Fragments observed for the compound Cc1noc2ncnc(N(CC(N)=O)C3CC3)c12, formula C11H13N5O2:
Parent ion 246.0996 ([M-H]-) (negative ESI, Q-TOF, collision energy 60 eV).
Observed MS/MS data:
106.0412 100 C5H4N3-, 94.0412 24 C4H4N3-, 122.0360 21 C5H4N3O-, 78.0346 17 C5H4N-, 161.0129 14, 121.0396 10, 92.0244 7 C4H2N3-, 105.0337 6, 147.0324 6 C6H3N4O-, 175.0271 5 C7H3N4O2-, 95.0255 5, 146.0361 5 C7H4N3O-
